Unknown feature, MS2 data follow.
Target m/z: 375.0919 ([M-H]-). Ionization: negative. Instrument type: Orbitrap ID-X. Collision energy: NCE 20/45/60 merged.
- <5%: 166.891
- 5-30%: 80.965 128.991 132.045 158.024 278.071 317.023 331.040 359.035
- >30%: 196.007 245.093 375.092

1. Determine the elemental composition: C19H18ClFN2O3
2. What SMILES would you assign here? O=C(Nc1ccc(CC(=O)N2CCOCC2)cc1)c1ccc(F)cc1Cl
